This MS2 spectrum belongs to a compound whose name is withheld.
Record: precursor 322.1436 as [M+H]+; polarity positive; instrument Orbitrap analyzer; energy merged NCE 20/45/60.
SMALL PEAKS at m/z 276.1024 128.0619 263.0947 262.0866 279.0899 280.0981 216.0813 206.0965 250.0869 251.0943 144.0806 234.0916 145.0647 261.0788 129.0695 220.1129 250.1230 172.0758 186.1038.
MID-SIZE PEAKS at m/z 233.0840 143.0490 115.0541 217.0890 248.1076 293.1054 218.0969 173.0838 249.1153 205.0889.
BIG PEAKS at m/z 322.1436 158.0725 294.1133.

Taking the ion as [M+H]+, the neutral mass is 322.1436 - 1.0073 = 321.1363 Da.
Mass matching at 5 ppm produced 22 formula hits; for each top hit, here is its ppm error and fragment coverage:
C20H19NO3 -0.5 ppm, 99%
C10H17F2N7O3 +0.7 ppm, 92%
C11H21FN5O3P -0.9 ppm, 75%
C14H20N5O2P +2.7 ppm, 79%
C13H16FN7O2 +4.3 ppm, 80%
m/z 280.0981: C17H14NO3+ (C20H19NO3); unassigned (C10H17F2N7O3).
Formula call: C20H19NO3 | -0.5 ppm | RDBE 12
Breaking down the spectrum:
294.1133 C18H16NO3+, loss of ethylene (C2H4)
233.0840 C16H11NO+, loss of C4H9O2
158.0725 C11H10O+, loss of C9H10NO2
143.0490 C10H7O+, loss of C10H13NO2
115.0541 C9H7+, loss of C11H13NO3
Likely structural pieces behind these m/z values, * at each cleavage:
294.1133 *OC(=O)c1cccc(Nc2cc(OC)cc3ccccc23)c1
233.0840 *Oc1cc(Nc2cccc(*)c2)c2ccccc2c1
158.0725 *c1cc(OC)cc2ccccc12
143.0490 *Oc1cc(*)c2ccccc2c1
The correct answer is CDC25B-IN-1, C20H19NO3, SMILES CCOC(=O)c1cccc(Nc2cc(OC)cc3ccccc23)c1.
